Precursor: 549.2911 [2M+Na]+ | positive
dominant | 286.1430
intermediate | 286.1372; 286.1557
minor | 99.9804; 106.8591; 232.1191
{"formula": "C15H21NO3", "instrument": "Bruker timsTOF Pro 2", "collision_energy": "40 eV", "ccs": "224.6"}
